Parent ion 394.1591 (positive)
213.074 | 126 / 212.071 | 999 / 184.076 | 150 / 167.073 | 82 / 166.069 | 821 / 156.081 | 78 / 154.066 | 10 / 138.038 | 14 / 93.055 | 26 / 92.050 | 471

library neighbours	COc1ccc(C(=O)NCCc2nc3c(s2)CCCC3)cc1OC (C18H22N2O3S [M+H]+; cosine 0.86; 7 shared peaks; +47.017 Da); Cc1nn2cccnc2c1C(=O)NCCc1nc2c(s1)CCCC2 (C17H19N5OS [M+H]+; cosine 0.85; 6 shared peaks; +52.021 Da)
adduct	[M+H]+
neutral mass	393.1511
candidate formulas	C22H23N3O2S (+1.8 ppm), C11H25F2N5O6S (+6.3 ppm), C15H25F5NO3P (+6.6 ppm), C21H22F3NO3 (-8.5 ppm); 118 CHNOPSFCl formulas within 10 ppm
formula	C22H23N3O2S
precursor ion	C22H24N3O2S+
fragments	212.071 C13H10NO2+, 184.076 C12H10NO+, 166.069 C9H12NS+, 156.081 C11H10N+, 92.050 C6H6N+
smiles	O=C(NCCc1nc2c(s1)CCCC2)c1ccc(OCc2ccccn2)cc1
instrument	Bruker timsTOF Pro 2
collision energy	40 eV
ccs	205.9
